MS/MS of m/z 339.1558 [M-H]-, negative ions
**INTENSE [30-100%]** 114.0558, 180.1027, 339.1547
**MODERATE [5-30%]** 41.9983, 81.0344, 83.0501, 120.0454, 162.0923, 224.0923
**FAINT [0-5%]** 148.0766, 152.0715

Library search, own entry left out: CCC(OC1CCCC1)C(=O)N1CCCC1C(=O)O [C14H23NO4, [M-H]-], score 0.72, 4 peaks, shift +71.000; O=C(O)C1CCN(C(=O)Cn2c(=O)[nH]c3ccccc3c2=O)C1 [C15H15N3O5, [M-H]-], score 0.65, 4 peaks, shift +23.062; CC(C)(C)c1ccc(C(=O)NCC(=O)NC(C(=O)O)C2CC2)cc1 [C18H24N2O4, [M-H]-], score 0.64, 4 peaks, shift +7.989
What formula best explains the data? C16H24N2O6
Product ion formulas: 180.1027 C10H14NO2-, 162.0923 C10H12NO-, 114.0558 C5H8NO2-
Superclass/class: Organic acids and derivatives > Carboxylic acids and derivatives > Amino acids, peptides, and analogues
Canonical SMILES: O=C(O)C1CCCN1C(=O)CCCCC(=O)N1CCCC1C(=O)O
Identified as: Miridesap
Instrument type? Orbitrap ID-X, MSn scans merged into one pseudo-MS2
Energy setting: merged NCE 20/30/40/60
